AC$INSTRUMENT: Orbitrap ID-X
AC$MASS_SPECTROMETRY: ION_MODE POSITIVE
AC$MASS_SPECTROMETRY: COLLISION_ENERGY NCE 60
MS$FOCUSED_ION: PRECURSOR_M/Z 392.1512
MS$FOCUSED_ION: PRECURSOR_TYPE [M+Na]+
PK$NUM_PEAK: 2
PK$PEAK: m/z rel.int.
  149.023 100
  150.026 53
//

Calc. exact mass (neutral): 369.1623. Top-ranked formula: C19H23N5OS. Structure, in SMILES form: N(C)(C)c1cccc(C(=O)NCCc2csc(-n3nc(C)cc3C)n2)c1.
